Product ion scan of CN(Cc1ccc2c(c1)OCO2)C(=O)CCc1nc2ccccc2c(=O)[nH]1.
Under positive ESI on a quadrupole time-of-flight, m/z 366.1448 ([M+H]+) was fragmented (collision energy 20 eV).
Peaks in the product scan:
| m/z | RelativeIntensity | label |
| --- | --- | --- |
| 366.146 | 19.1 | C20H20N3O4+ |
| 201.067 | 43.2 | C11H9N2O2+ |
| 166.087 | 13.3 | C9H12NO2+ |
| 135.045 | 100.0 | C8H7O2+ |
